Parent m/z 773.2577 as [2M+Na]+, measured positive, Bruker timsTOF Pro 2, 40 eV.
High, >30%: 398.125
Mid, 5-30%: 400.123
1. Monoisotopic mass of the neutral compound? 375.1350
2. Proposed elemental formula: C19H22ClN3O3
3. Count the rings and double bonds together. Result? 10
